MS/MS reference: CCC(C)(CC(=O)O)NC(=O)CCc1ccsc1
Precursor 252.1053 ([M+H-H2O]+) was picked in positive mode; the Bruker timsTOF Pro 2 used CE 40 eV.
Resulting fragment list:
97.065:100 72.081:39 97.011:39 111.027:24 69.070:6
